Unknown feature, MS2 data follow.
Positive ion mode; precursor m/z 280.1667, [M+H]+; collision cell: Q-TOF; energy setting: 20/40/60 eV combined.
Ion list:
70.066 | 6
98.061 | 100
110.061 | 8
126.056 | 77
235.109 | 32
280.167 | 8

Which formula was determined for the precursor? C14H22N3O3+. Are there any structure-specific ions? 70.066 = pyrrolinium (proline/pyrrolidine immonium). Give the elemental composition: C14H21N3O3. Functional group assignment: amide; lactam; tertiary amine; furan. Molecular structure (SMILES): CN(C)C(CNC(=O)CN1CCCC1=O)c1ccco1.
